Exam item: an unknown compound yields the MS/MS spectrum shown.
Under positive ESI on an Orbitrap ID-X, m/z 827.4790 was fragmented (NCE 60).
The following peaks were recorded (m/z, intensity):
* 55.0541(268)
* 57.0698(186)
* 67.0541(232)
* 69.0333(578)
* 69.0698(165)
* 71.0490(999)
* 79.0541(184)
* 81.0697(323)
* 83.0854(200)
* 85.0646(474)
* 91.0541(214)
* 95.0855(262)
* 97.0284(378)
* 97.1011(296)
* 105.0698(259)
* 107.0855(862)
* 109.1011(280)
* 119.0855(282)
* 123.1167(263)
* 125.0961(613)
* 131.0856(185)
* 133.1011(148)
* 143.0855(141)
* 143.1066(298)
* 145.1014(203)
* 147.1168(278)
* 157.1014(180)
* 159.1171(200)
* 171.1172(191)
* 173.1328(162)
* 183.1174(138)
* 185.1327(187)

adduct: [M+H]+
formula: C43H70O15
smiles: CC(=O)OC1C(O)COC(OC2CCC34CC35CCC3(C)C(C6(C)CCC(C(C)(C)O)O6)C(O)CC3(C)C5CC(OC3OC(CO)C(O)C(O)C3O)C4C2(C)C)C1O
name: Isoastragaloside II
